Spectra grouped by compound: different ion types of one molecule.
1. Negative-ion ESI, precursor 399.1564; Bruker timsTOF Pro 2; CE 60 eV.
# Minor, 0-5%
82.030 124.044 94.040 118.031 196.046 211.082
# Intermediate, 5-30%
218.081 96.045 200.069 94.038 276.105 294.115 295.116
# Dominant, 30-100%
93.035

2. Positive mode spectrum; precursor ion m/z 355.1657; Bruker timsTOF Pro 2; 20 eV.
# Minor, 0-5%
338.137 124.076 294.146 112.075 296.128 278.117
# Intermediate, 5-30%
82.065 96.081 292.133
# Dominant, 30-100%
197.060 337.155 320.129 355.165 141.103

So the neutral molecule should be 354.1582 from 399.1564 as [M+HCOO]-, 354.1584 from 355.1657 as [M+H]+.
Formula: C20H22N2O4
Fragments: from the [M+H]+ precursor, 337.155 C20H21N2O3+; 320.129 C20H18NO3+; 197.060 C13H9O2+; 141.103 C7H13N2O+; 82.065 C5H8N+
Smiles: NC(=O)CC1(O)CCCN(C(=O)c2cccc(Oc3ccccc3)c2)C1
